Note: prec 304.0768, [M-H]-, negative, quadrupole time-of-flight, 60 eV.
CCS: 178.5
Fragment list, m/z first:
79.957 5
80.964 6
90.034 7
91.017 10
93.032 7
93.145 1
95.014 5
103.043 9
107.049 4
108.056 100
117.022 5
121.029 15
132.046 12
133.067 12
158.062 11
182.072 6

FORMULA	C14H15N3O3S
SMILES	Cc1cnc(NS(=O)(=O)c2cccc3c2OCCC3)cn1
NAME	N-(5-methylpyrazin-2-yl)-3,4-dihydro-2H-1-benzopyran-8-sulfonamide
